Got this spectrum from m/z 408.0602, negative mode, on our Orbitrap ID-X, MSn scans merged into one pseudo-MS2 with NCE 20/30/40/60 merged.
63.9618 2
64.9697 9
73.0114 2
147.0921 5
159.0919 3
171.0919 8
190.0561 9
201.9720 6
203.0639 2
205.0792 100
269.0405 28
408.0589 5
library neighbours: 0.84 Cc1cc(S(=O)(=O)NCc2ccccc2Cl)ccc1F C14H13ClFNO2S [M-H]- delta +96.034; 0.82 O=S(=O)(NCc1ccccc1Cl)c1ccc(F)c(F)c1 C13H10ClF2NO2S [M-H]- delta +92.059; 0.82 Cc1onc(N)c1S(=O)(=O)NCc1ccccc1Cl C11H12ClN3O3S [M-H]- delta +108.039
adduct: [M-H]-
formula: C18H20ClN3O2S2
class: Halobenzenes
smiles: Cc1[nH]nc(-c2c(C)sc(C)c2S(=O)(=O)NCc2ccc(Cl)cc2)c1C
name: N-[(4-CHLOROPHENYL)METHYL]-4-(3,4-DIMETHYL-1H-PYRAZOL-5-YL)-2,5-DIMETHYLTHIOPHENE-3-SULFONAMIDE
